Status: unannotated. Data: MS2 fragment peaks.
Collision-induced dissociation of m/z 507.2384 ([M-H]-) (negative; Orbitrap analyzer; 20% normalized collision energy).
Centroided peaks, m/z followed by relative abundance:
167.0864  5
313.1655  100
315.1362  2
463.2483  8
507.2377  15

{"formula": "C31H32N4O3", "smiles": "Cc1cc(Cn2cnc3c2CC(C(=O)O)N(C(=O)C(c2ccccc2)c2ccccc2)C3)ccc1N(C)C"}
